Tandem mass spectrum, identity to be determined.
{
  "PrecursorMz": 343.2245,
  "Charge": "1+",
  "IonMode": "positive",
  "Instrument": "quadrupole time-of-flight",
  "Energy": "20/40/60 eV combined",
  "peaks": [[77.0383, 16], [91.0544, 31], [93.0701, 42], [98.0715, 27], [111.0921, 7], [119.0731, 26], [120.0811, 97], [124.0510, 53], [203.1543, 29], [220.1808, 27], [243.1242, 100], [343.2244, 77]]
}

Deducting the [M+H]+ adduct from the precursor gives 343.2245 - 1.0073 = 342.2172 Da.
Searched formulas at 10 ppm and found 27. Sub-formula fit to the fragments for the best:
C18H26N6O +1.2 ppm, 100%
C15H27FN6O2 -2.1 ppm, 78%
C16H31N4O2P -3.6 ppm, 78%
C15H30N6OS -8.6 ppm, 78%
Formula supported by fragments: C18H26N6O, +1.2 ppm, RDBE 9.
Diagnostic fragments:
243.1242 C13H15N4O+, loss of C5H12N2
220.1808 C13H22N3+, loss of C5H5N3O
203.1543 C13H19N2+, loss of C5H8N4O
124.0510 C5H6N3O+, loss of C13H21N3
120.0811 C8H10N+, loss of C10H17N5O
93.0701 C7H9+, loss of C11H18N6O
91.0544 C7H7+, loss of C11H20N6O; benzyl/tropylium
Substructures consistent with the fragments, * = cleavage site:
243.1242 *Cc1ccc(CNC(=O)Nc2ccn(C)n2)cc1
220.1808 *NCc1ccc(CN2CCN(C)CC2)cc1
203.1543 *Cc1ccc(CN2CCN(C)CC2)cc1
124.0510 *C(=O)Nc1ccn(C)n1
Solution: 3-(1-methyl-1H-pyrazol-3-yl)-1-({4-[(4-methylpiperazin-1-yl)methyl]phenyl}methyl)urea (C18H26N6O), SMILES CN1CCN(Cc2ccc(CNC(=O)Nc3ccn(C)n3)cc2)CC1.
